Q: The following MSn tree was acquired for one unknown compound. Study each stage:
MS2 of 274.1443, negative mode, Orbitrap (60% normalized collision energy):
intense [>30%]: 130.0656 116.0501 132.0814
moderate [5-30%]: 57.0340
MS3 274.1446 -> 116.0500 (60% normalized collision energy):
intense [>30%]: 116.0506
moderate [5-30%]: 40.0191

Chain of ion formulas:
C16H20NO3- -(C8H14O3)-> C8H6N-
Identify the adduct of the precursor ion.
[M-H]-
Elemental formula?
C16H21NO3
Proposed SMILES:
CC(C)(C)CC(=O)N1CC(CC(=O)O)c2ccccc21
